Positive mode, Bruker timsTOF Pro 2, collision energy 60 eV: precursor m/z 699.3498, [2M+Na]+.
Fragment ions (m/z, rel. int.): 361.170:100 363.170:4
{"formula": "C18H24F2N2O2", "fragments": "361.170 C18H24F2N2NaO2+"}
